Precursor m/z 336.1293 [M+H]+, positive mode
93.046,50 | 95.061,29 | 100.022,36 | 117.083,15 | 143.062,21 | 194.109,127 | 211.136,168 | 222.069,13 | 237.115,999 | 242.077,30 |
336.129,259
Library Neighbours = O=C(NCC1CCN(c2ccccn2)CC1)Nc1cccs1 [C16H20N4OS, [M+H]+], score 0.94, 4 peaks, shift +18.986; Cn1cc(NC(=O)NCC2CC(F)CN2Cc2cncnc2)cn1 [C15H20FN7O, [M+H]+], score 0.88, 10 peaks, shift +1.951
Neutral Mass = 335.1216
Formula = C15H18FN5OS
Name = 3-{[(2S,4S)-4-fluoro-1-[(pyrimidin-5-yl)methyl]pyrrolidin-2-yl]methyl}-1-(thiophen-3-yl)urea
Smiles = O=C(NCC1CC(F)CN1Cc1cncnc1)Nc1ccsc1
Instrument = Bruker timsTOF Pro 2
Collision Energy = 20 eV
Ccs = 176.4
